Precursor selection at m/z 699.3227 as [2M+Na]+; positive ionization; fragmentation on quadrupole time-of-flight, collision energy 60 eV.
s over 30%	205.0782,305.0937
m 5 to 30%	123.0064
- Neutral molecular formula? C17H26N2O3S
- Enter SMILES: Cc1csc(C2CCN(C(=O)CCC(=O)OC(C)(C)C)CC2)n1
